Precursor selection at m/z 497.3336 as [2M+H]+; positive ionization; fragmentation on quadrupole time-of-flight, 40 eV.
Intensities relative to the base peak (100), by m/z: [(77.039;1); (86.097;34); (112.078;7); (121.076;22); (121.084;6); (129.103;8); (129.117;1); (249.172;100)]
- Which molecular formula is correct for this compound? C13H20N4O
- Candidate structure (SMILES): C1c2[nH]ncc2CCC1NC(=O)N1CCCC1C
- Name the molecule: 2-methyl-N-(4,5,6,7-tetrahydro-1H-indazol-6-yl)pyrrolidine-1-carboxamide
